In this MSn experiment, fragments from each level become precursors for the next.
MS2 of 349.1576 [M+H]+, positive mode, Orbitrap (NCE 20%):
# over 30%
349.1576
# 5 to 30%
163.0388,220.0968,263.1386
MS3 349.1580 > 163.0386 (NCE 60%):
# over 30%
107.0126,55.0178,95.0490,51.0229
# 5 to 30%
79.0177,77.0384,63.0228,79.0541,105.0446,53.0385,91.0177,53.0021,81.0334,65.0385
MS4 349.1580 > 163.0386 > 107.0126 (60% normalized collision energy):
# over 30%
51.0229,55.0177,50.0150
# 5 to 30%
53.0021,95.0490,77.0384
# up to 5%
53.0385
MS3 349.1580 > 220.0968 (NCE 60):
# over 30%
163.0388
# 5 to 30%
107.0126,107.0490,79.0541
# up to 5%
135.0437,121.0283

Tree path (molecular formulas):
C18H25N2O3S+ -(C9H18N2S)-> C9H7O3+ -(C3H4O)-> C6H3O2+
C18H25N2O3S+ -(C6H11NS)-> C12H14NO3+
Q: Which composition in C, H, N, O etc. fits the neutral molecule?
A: C18H24N2O3S
Q: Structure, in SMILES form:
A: O=C(c1cccc2c1OCCO2)N1CCCN(C2CCSC2)CC1
